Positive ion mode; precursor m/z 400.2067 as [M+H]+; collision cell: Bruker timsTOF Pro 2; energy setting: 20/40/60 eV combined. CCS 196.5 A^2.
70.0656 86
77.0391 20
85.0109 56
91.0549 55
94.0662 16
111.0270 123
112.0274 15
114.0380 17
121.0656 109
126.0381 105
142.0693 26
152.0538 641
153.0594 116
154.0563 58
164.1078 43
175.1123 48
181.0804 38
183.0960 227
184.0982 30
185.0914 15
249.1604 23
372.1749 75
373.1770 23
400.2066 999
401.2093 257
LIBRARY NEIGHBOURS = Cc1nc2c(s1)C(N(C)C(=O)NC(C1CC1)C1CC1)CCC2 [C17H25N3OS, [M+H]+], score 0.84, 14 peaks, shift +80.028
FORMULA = C22H29N3O2S
SMILES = COc1ccccc1C1(CNC(=O)N(C)C2CCCc3nc(C)sc32)CCC1
